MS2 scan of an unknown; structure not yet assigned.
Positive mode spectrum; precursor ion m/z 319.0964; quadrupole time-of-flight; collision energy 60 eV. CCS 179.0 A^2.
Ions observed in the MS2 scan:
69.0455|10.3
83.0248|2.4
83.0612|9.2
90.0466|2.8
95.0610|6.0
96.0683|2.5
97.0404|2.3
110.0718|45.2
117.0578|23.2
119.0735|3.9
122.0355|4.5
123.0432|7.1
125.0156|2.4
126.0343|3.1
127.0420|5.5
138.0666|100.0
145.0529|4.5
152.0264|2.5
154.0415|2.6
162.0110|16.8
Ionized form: [M+H]+
Elemental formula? C15H15ClN4O2
Deduced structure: c1c(NC(=O)C(=O)N2CCc3cc(Cl)ccc32)nn(C)c1C
Identity: 2-(5-chloro-2,3-dihydro-1H-indol-1-yl)-N-(1,5-dimethyl-1H-pyrazol-3-yl)-2-oxoacetamide
